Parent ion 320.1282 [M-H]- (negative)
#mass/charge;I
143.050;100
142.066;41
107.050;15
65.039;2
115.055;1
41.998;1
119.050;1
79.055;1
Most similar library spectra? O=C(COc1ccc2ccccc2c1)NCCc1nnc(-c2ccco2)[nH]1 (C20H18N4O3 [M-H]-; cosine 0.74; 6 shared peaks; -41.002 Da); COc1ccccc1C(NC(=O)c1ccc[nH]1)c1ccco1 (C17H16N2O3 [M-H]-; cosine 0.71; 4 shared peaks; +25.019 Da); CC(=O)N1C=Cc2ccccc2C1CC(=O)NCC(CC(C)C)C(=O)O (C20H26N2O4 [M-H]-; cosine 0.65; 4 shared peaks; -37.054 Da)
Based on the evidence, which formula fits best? C20H19NO3
Fragment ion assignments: 143.050 C10H7O-; 142.066 C10H8N-; 107.050 C7H7O-
Going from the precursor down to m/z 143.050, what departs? C10H11NO2
Proposed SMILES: O=C(COc1ccc2ccccc2c1)NCCc1cccc(O)c1
Instrument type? Orbitrap ID-X
Which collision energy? 60% (normalized)
